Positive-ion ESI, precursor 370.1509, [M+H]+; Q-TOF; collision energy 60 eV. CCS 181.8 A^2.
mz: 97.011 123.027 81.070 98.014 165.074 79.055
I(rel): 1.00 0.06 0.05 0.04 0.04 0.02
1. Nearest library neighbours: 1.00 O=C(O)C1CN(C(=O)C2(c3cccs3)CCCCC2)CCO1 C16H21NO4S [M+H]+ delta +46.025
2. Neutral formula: C18H27NO3S2
3. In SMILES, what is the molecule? O=S1(=O)CCN(C(=O)C2(c3cccs3)CCCCC2)CCC1(C)C
